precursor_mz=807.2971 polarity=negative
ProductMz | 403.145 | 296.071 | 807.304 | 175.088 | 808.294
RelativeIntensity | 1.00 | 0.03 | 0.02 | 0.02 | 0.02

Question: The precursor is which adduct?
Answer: [2M-H]-
Question: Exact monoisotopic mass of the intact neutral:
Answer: 404.1518
Question: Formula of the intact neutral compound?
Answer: C19H24N4O4S
Question: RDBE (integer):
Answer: 10
Question: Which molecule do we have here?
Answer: 2-[(benzylcarbamoyl)amino]-N-({4-[(methylsulfamoyl)methyl]phenyl}methyl)acetamide
Question: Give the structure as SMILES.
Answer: S(=O)(=O)(Cc1ccc(CNC(=O)CNC(=O)NCc2ccccc2)cc1)NC
Question: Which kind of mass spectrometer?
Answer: Bruker timsTOF Pro 2
Question: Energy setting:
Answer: 20 eV
Question: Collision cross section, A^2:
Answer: 265.9
